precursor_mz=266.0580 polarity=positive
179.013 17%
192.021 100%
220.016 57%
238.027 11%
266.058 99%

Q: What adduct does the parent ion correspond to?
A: [M+H]+
Q: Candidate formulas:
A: C13H12ClNO3 (+0.6 ppm), C12H4FN7 (-1.9 ppm), C9H13FNO5P (-3.1 ppm), C10H13ClFNO4 (-3.7 ppm); 18 CHNOPSFCl formulas within 5 ppm
Q: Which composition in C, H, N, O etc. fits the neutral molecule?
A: C13H12ClNO3
Q: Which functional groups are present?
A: ester, benzene ring, pyridine, aryl chloride
Q: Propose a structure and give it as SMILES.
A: O=C(COc1ccc(Cl)c2cccnc12)OCC
Q: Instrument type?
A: Orbitrap ID-X
Q: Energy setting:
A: NCE 20
